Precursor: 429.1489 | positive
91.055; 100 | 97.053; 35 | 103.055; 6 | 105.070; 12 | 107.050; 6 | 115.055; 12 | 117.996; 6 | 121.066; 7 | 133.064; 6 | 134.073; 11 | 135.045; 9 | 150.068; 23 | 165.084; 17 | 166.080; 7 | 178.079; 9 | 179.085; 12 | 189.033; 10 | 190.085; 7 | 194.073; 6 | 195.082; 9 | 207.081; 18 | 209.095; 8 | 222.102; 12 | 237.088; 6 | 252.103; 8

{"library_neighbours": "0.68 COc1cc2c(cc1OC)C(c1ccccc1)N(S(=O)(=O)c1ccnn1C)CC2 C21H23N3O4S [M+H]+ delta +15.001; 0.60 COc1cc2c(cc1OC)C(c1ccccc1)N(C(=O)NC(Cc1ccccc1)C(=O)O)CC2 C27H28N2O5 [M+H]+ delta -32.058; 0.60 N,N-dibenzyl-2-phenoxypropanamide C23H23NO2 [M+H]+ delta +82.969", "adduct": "[M+H]+", "formula": "C22H24N2O5S", "groups": "methoxy, sulfonamide, benzene ring", "smiles": "S(=O)(=O)(c1c(C)noc1C)N1CCc2cc(OC)c(OC)cc2C1c1ccccc1", "name": "2-[(3,5-dimethyl-1,2-oxazol-4-yl)sulfonyl]-6,7-dimethoxy-1-phenyl-1,2,3,4-tetrahydroisoquinoline", "instrument": "Bruker timsTOF Pro 2", "collision_energy": "60 eV", "ccs": "197.4"}
